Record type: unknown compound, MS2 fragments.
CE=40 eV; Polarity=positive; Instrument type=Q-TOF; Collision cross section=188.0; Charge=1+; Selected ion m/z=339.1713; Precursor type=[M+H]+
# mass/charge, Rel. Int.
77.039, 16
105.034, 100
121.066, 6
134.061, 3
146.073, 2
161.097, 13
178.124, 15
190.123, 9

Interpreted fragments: 190.123 C12H16NO+; 178.124 C11H16NO+; 161.097 C11H13O+; 105.034 C7H5O+; 77.039 C6H5+. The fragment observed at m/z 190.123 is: C12H16NO+. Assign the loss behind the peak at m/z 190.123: C8H7NO2. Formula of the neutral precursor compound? C20H22N2O3. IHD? 11. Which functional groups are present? amide, methoxy, benzene ring, pyrrolidine. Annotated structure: COc1ccc(C2CCN(C(=O)CNC(=O)c3ccccc3)C2)cc1. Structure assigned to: N-{2-[3-(4-methoxyphenyl)pyrrolidin-1-yl]-2-oxoethyl}benzamide.
